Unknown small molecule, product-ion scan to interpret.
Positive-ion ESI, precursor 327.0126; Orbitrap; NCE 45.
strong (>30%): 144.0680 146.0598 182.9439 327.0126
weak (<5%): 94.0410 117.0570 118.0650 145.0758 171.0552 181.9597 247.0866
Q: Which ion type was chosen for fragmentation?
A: [M+H]+
Q: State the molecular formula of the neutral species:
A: C16H11BrN2O
Q: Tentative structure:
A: O=C(Nc1cccc2ncccc12)c1ccccc1Br
Q: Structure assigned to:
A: 2-bromo-N-quinolin-5-ylbenzamide
